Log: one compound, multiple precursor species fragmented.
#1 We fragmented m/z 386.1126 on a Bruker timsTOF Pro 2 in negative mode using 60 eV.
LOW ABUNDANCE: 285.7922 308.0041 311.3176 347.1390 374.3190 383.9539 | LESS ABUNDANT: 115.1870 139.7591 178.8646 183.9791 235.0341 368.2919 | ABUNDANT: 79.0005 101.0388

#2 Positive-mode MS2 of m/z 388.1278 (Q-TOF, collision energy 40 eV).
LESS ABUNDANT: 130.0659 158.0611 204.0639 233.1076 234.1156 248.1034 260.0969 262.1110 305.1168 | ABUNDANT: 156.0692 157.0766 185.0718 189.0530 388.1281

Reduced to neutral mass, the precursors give 387.1199 from 386.1126 as [M-H]-; 387.1205 from 388.1278 as [M+H]+.
Neutral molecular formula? C20H16F3N3O2. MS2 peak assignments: from the [M-H]- precursor, 101.0388 C8H5-, 79.0005 C2HF2O-. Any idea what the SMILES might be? c1(-c2ccccc2)cc(C(=O)NCc2cccc(OCC(F)(F)F)c2)cnn1. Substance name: 6-phenyl-N-{[3-(2,2,2-trifluoroethoxy)phenyl]methyl}pyridazine-4-carboxamide.
